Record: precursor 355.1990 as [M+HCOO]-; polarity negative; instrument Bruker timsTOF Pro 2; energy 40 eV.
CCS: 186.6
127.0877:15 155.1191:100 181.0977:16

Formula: C15H26N4O3
Fragments: 181.0977 C9H13N2O2-; 155.1191 C8H15N2O-; 127.0877 C6H11N2O-
Groups: amide; urea
Smiles: O=C(CNC(=O)NCCNC(=O)C1CC1)NC1CCCCC1
